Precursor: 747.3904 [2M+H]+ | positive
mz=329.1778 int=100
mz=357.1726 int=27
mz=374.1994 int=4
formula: C19H24FN5O2
smiles: CCCc1nc(C(=O)NC2(C(N)=O)CCCCC2)nn1-c1ccccc1F
instrument: Bruker timsTOF Pro 2
collision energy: 40 eV
ccs: 269.6
